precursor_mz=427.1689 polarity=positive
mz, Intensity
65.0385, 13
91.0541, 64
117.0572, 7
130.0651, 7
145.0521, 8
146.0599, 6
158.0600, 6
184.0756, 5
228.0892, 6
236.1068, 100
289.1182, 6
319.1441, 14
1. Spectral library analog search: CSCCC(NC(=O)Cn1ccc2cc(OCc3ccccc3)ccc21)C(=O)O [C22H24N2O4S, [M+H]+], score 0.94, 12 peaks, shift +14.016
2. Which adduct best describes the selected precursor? [M+H]+
3. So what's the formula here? C23H26N2O4S
4. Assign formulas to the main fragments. 319.1441 C20H19N2O2+, 236.1068 C16H14NO+, 91.0541 C7H7+
5. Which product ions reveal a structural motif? 91.0541 = benzyl/tropylium
6. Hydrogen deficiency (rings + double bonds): 12
7. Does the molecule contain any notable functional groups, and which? ester; amide; methoxy; thioether; benzene ring; indole
8. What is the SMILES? O=C(OC)C(CCSC)NC(=O)Cn1ccc2cc(OCc3ccccc3)ccc21
9. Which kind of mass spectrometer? Orbitrap ID-X, MSn scans merged into one pseudo-MS2
10. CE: NCE 20/30/40/60 merged
